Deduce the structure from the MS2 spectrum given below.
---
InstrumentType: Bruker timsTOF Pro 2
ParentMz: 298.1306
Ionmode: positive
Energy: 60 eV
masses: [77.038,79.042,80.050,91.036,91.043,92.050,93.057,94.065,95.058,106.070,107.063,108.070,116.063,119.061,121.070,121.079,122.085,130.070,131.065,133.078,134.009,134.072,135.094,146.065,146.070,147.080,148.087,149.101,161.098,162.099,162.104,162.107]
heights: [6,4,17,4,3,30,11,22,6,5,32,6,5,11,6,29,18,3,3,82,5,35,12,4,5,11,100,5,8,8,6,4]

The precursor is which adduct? [M+H]+. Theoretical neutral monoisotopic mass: 297.1226. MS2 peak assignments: 148.087 C8H10N3+, 135.094 C8H11N2+, 134.072 C7H8N3+, 133.078 C8H9N2+, 122.085 C7H10N2+, 121.079 C7H9N2+, 107.063 C6H7N2+, 92.050 C6H6N+. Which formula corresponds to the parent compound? C15H15N5O2. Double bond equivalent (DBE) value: 11. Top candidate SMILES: Cc1ncc2c(n1)CN(Cc1nnc(-c3ccco3)o1)CC2.
